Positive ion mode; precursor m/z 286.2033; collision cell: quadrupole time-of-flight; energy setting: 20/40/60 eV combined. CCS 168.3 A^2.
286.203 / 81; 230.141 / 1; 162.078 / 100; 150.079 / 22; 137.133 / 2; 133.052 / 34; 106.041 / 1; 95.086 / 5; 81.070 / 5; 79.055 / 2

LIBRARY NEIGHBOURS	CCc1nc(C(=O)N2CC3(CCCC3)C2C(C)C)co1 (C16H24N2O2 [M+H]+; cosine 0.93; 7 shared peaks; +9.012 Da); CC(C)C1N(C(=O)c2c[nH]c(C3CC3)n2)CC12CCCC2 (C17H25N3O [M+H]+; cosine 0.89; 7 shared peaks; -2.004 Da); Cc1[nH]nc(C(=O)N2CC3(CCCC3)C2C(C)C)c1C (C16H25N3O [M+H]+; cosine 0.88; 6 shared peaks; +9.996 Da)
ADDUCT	[M+H]+
FORMULA	C16H23N5
PRECURSOR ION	C16H24N5+
SMILES	CC(C)C1N(c2ncnc3c2cnn3C)CC12CCCC2
